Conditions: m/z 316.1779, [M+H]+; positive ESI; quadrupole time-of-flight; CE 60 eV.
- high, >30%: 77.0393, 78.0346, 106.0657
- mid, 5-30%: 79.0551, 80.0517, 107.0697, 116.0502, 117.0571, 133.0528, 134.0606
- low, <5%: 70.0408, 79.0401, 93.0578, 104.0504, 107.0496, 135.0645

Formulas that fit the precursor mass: C13H22FN5O3 (-0.1 ppm), C16H21N5O2 (+3.5 ppm), C21H21N3 (-9.3 ppm); 23 CHNOPSFCl formulas within 10 ppm. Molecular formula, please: C16H21N5O2. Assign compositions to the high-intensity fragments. 106.0657 C7H8N+; 78.0346 C5H4N+; 77.0393 C6H5+. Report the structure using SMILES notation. CCc1cnccc1C(=O)N1CCOC(c2nncn2CC)C1. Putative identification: 2-(4-ethyl-4H-1,2,4-triazol-3-yl)-4-(3-ethylpyridine-4-carbonyl)morpholine.
